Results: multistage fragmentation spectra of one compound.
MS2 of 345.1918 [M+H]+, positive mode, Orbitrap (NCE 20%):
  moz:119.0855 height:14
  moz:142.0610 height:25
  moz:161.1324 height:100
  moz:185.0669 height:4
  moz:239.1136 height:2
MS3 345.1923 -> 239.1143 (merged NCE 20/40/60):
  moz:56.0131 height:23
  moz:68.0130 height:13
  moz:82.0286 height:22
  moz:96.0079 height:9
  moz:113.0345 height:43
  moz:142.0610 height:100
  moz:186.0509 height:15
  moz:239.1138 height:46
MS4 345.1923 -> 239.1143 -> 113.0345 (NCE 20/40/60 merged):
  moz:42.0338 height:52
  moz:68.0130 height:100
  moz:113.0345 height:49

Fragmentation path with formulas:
C18H25N4O3+ -(C8H10)-> C10H15N4O3+ -(C6H10N2O)-> C4H5N2O2+
Q: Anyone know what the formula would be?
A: C18H24N4O3
Q: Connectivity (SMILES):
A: CCc1ccc(C(NC(=O)N2CC3(C2)NC(=O)NC3=O)C(C)C)cc1
